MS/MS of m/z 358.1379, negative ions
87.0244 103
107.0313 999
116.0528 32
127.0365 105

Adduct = [M-H]-
Candidate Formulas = C19H19F2N3O2 (+1.8 ppm), C22H18FN3O (+5.0 ppm), C12H16F3N9O (+6.1 ppm); 72 CHNOPSFCl formulas within 10 ppm
Formula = C19H19F2N3O2
Precursor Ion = C19H18F2N3O2-
Fragments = 127.0365 C7H5F2-, 87.0244 C7H3-
Rdbe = 11
Name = 2,4-difluoro-5-methyl-N-{[(2R,3S)-1-methyl-5-oxo-2-(pyridin-4-yl)pyrrolidin-3-yl]methyl}benzamide
Smiles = Cc1cc(C(=O)NCC2CC(=O)N(C)C2c2ccncc2)c(F)cc1F
Instrument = Bruker timsTOF Pro 2
Collision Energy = 60 eV
Ccs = 185.9
